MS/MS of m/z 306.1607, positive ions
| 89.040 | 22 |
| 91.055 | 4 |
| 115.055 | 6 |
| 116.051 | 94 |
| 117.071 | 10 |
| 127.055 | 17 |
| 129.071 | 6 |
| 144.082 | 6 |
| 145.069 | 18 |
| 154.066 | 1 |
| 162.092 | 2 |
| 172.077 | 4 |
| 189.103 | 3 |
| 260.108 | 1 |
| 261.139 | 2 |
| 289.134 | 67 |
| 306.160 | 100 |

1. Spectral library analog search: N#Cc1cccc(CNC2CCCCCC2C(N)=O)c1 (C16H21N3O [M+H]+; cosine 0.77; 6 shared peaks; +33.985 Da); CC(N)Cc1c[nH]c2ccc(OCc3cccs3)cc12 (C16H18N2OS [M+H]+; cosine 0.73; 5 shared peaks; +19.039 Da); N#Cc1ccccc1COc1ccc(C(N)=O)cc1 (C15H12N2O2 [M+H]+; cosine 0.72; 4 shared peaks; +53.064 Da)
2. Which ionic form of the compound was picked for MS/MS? [M+H]+
3. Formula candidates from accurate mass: C13H24ClF4N (+0.3 ppm), C19H19N3O (+2.0 ppm), C9H17F2N9O (+3.3 ppm), C14H25FNO3P (-7.2 ppm), C8H21F2N5O5 (+7.7 ppm); 23 CHNOPSFCl formulas within 10 ppm
4. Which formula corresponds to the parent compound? C19H19N3O
5. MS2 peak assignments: 289.134 C19H17N2O+, 116.051 C8H6N+, 89.040 C7H5+
6. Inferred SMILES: N#Cc1cccc(CN2CC(C(N)=O)C(c3ccccc3)C2)c1
7. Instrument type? Bruker timsTOF Pro 2
8. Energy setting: stepped 20/40/60 eV
9. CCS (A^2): 179.0
